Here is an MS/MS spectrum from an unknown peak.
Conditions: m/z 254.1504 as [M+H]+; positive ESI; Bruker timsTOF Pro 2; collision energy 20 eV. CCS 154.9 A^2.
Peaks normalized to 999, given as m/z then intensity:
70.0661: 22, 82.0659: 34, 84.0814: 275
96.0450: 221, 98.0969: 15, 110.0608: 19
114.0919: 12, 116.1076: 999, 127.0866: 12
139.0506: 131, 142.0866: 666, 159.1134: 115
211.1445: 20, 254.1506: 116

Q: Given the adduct [M+H]+, what is the neutral mass? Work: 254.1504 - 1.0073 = 253.1431 Da.
How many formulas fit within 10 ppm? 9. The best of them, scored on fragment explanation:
C12H19N3O3 +1.9 ppm, 86%
C9H20FN3O4 -2.6 ppm, 45%
C10H24NO4P -4.6 ppm, 40%
C7H20ClN7O +5.3 ppm, 40%
C11H24ClNO3 -5.3 ppm, 39%
best_formula=C12H19N3O3 ppm_error=+1.9 rdbe=5
Fragment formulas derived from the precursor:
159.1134 C7H15N2O2+, loss of C5H5NO
142.0866 C7H12NO2+, loss of C5H8N2O
139.0506 C6H7N2O2+, loss of C6H13NO
116.1076 C6H14NO+, loss of C6H6N2O2
96.0450 C5H6NO+, loss of C7H14N2O2
84.0814 C5H10N+, loss of C7H10N2O3; tetrahydropyridinium (piperidine type)
82.0659 C5H8N+, loss of C7H12N2O3
Annotation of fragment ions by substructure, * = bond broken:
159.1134 *NC(=O)N1CCCC(OC)C1
142.0866 *C(=O)N1CCCC(OC)C1
139.0506 *C(=O)NCc1ncoc1C
116.1076 *N1CCCC(OC)C1
This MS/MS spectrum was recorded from COC1CCCN(C(=O)NCc2ncoc2C)C1, which has the formula C12H19N3O3.
